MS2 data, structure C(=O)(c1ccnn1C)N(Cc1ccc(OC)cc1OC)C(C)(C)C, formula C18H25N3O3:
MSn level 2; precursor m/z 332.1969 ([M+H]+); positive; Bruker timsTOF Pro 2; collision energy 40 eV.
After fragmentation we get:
77.040/0.02;91.055/0.07;95.061/0.03;109.041/0.14;121.065/0.51;138.067/0.32;151.076/1.00
